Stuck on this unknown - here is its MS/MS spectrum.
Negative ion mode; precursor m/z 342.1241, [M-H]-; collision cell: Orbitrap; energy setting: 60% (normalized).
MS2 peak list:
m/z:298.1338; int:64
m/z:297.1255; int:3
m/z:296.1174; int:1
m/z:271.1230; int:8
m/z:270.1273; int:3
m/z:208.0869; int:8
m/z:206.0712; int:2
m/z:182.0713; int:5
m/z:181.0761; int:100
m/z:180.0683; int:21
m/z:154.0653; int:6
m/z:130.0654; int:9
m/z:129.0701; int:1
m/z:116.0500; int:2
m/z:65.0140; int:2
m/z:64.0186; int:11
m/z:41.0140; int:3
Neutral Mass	343.1321
Fragments	298.1338 C20H16N3-; 208.0869 C13H10N3-
Formula	C21H17N3O2
Rdbe	15
Groups	carboxylic acid; benzene ring; pyridine; pyrazole
Smiles	c1(C(=O)O)cc(-c2ccc(C)cc2)nc2n[nH]c(-c3ccc(C)cc3)c12
